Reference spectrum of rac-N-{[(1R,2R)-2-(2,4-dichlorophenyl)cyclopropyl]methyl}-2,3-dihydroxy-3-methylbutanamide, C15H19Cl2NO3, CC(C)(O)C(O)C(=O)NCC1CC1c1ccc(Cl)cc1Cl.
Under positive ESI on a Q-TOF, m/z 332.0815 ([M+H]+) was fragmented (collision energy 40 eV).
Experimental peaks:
127.055  100 <C10H7+> | 128.063  155 <C10H8+> | 129.071  571 <C10H9+> | 158.977  289 <C7H5Cl2+> | 163.032  306 <C10H8Cl+> | 164.040  999 <C10H9Cl+> | 199.009  351 <C10H9Cl2+>
